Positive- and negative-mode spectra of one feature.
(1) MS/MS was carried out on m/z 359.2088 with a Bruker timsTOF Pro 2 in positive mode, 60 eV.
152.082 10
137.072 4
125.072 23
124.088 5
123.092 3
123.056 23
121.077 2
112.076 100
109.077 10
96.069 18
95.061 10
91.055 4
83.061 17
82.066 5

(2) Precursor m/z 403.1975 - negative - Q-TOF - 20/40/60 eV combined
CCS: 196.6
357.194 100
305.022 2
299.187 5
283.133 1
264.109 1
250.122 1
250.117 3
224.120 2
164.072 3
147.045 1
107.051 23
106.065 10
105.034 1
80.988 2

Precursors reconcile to 358.2015 from 359.2088 as [M+H]+, 358.1993 from 403.1975 as [M+HCOO]-.
- Based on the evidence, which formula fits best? C19H26N4O3
- Determine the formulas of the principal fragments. from the [M+H]+ precursor, 125.072 C6H9N2O+; 123.056 C6H7N2O+; 112.076 C6H10NO+; 96.069 C5H8N2+; 83.061 C4H7N2+
- Putative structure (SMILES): Cc1ccc(OCC(=O)NCC2OCCN(C)C2c2cncn2C)cc1
